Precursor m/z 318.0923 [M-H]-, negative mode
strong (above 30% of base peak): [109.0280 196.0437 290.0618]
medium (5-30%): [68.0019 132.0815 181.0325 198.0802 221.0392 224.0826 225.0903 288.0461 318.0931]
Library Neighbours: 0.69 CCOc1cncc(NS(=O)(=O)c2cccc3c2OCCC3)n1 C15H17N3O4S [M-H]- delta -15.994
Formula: C15H17N3O3S
Smiles: CCOc1cncc(NS(=O)(=O)c2ccc(C3CC3)cc2)n1
Name: 4-cyclopropyl-N-(6-ethoxypyrazin-2-yl)benzene-1-sulfonamide
Instrument: Bruker timsTOF Pro 2
Collision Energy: 40 eV
Ccs: 174.6
